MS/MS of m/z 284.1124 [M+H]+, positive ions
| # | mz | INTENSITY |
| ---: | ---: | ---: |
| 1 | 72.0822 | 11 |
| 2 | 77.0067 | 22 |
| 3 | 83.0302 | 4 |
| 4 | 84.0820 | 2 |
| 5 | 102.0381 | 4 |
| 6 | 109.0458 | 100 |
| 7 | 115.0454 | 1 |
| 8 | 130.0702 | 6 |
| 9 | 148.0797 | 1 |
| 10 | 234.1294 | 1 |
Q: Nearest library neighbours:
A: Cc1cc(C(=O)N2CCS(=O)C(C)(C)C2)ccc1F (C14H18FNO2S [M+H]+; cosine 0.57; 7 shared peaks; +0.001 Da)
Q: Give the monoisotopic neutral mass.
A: 283.1042
Q: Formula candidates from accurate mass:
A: C14H18FNO2S (+3.2 ppm), C9H19ClFN5S (+6.2 ppm), C14H13N5O2 (-6.4 ppm), C11H16F3NO4 (+7.0 ppm), C9H13N7O4 (+7.8 ppm); 21 CHNOPSFCl formulas within 10 ppm
Q: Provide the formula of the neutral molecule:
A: C14H18FNO2S
Q: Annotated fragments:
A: 130.0702 C6H12NS+, 109.0458 C7H6F+, 102.0381 C4H8NS+, 77.0067 C2H5OS+, 72.0822 C4H10N+
Q: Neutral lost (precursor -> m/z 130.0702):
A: C8H7FO2
Q: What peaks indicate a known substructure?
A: 109.0458 = fluorobenzyl
Q: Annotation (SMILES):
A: CC1(C)CN(C(=O)Cc2cccc(F)c2)CCS1=O
Q: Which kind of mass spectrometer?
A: Bruker timsTOF Pro 2
Q: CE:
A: 40 eV
